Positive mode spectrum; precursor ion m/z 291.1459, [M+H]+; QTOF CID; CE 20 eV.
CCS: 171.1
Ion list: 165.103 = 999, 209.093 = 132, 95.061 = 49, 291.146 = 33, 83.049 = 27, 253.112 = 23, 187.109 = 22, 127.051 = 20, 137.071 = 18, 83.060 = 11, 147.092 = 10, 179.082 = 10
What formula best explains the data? C14H18N4O3
Main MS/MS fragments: 209.093 C10H13N2O3+, 165.103 C9H13N2O+, 95.061 C5H7N2+
Any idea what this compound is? 3-methyl-N-[(2R,3S)-2-(1-methyl-1H-pyrazol-4-yl)oxan-3-yl]-1,2-oxazole-5-carboxamide
Structure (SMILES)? Cc1cc(C(=O)NC2CCCOC2c2cnn(C)c2)on1
